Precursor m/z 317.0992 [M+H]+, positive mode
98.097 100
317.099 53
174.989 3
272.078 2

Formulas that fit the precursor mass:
C13H20N2O3S2 (+1.2 ppm), C12H25ClO3S2 (-4.6 ppm), C13H20F4S2 (-7.4 ppm); 64 CHNOPSFCl formulas within 10 ppm
Best-fit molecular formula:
C13H20N2O3S2
Annotate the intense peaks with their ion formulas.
98.097 C6H12N+
Substructure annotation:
amide; sulfone; secondary amine; thiophene
Proposed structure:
CS(=O)(=O)c1ccc(CNC(=O)C2CCCCCN2)s1
Instrument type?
Bruker timsTOF Pro 2
Which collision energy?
20 eV
CCS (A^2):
174.7
